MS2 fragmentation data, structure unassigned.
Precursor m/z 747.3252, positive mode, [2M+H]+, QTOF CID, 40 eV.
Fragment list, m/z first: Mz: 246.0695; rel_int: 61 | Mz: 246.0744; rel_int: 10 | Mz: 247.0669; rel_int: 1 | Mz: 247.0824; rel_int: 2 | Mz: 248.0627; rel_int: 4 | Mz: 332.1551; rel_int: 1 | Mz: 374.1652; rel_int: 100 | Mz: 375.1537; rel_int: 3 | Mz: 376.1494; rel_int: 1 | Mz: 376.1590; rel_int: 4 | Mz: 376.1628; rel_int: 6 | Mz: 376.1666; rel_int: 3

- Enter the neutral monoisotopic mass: 373.1572
- Which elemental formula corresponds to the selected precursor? C36H47N10O4S2+
- Assign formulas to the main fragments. 246.0695 C12H12N3OS+
- Peak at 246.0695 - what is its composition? C12H12N3OS+
- Empirical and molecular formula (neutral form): C18H23N5O2S
- What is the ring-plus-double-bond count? 10
- Structural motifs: amide, thioether, benzene ring, piperazine
- 2D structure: CC(=O)N1CCN(C(=O)CSc2nnc(C)n2-c2ccc(C)cc2)CC1
- Identified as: 1-(4-acetylpiperazin-1-yl)-2-{[5-methyl-4-(4-methylphenyl)-4H-1,2,4-triazol-3-yl]sulfanyl}ethan-1-one
